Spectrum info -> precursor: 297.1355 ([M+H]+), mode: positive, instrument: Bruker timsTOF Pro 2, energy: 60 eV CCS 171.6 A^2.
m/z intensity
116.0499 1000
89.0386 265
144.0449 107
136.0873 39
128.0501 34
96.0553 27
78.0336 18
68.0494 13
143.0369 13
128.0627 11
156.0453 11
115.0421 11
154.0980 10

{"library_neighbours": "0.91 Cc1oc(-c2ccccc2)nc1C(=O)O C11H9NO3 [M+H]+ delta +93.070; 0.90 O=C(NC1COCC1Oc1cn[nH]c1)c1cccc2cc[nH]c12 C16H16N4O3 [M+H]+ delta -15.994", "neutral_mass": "296.1273", "formula": "C16H16N4O2", "fragments": "144.0449 C9H6NO+; 136.0873 C7H10N3+; 116.0499 C8H6N+", "smiles": "Cc1nnc(COC(=O)c2cccc3cc[nH]c23)n1C1CC1"}
